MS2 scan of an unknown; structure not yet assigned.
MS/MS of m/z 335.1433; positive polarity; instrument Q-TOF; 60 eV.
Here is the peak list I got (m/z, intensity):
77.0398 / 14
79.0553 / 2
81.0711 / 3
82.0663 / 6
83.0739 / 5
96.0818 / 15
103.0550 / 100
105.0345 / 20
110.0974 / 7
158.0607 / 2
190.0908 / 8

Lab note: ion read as [M+H]+, so M = 335.1433 - 1.0073 = 334.1360 Da.
Of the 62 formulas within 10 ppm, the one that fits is C17H22N2O3S (+2.7 ppm, RDBE 8).
Product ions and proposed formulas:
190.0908 C8H16NO2S+, loss of C9H7NO
110.0974 C7H12N+, loss of C10H11NO3S
96.0818 C6H10N+, loss of C11H13NO3S
83.0739 C5H9N+, loss of C12H14NO3S
82.0663 C5H8N+, loss of C12H15NO3S
81.0711 C6H9+, loss of C11H14N2O3S
77.0398 C6H5+, loss of C11H18N2O3S; phenyl
Likely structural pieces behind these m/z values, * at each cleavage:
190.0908 *CN1CCCCC1CS(C)(=O)=O
110.0974 *CC1CCCCN1C*
83.0739 *C1CCCCN1*
82.0663 *C1CCCCN1*
Taken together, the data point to 2-(methanesulfonylmethyl)-1-[(5-phenyl-1,3-oxazol-2-yl)methyl]piperidine (C17H22N2O3S; CS(=O)(=O)CC1CCCCN1Cc1ncc(-c2ccccc2)o1).
